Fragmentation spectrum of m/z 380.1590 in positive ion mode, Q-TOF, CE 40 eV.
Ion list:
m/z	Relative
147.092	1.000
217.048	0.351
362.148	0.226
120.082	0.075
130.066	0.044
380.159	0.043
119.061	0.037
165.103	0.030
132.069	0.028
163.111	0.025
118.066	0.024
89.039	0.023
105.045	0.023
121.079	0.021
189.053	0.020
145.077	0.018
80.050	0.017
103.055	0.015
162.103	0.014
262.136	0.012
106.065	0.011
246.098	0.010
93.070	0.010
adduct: [M+H]+
neutral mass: 379.1508
fragments: 362.148 C19H19F3N3O+; 217.048 C10H8F3O2+; 130.066 C9H8N+
neutral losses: H2O (water) to 362.148
formula: C19H20F3N3O2
smiles: O=C(Nc1ccc(N2CCCC2)cn1)c1ccc(COCC(F)(F)F)cc1
name: N-[5-(pyrrolidin-1-yl)pyridin-2-yl]-4-[(2,2,2-trifluoroethoxy)methyl]benzamide
